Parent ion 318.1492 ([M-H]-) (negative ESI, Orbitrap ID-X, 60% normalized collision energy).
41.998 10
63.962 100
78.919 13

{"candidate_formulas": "C13H25N3O4S (-0.3 ppm), C16H22ClN5 (+0.3 ppm), C8H20F3N7O3 (-4.7 ppm); 14 CHNOPSFCl formulas within 5 ppm", "formula": "C13H25N3O4S", "diagnostic_ions": "41.998 = cyanate", "rdbe": "3", "smiles": "N1(C(=O)NCCN2CCOCC2(C)C)CCS(=O)(=O)CC1"}
